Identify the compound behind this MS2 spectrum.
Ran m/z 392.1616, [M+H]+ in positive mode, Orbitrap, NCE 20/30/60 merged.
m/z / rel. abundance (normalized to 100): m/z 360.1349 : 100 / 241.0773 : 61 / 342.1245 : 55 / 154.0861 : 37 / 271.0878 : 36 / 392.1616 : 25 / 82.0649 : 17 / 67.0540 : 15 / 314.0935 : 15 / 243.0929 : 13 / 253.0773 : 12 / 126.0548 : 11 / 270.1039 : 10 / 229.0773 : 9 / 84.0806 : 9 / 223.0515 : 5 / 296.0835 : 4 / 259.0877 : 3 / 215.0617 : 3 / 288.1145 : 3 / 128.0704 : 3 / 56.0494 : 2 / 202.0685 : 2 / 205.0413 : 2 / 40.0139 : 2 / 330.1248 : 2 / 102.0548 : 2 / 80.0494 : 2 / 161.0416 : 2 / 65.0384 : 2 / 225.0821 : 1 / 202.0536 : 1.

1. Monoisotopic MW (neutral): 391.1543
2. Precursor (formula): C19H23FN3O5+
3. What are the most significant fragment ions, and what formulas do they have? 360.1349 C18H19FN3O4+; 342.1245 C18H17FN3O3+; 271.0878 C15H12FN2O2+; 241.0773 C14H10FN2O+; 154.0861 C8H12NO2+
4. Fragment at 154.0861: C8H12NO2+
5. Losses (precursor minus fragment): CH4O (methanol) to 360.1349
6. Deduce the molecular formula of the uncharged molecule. C19H22FN3O5
7. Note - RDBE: 10
8. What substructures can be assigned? ester, methoxy, carbamate, benzene ring, pyridine, piperidine, aryl fluoride
9. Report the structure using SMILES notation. CCOC(=O)N1CCC(Nc2c(C(=O)OC)c(=O)[nH]c3ccc(F)cc23)CC1
10. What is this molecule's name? METHYL 4-{[1-(ETHOXYCARBONYL)PIPERIDIN-4-YL]AMINO}-6-FLUORO-2-OXO-1,2-DIHYDROQUINOLINE-3-CARBOXYLATE
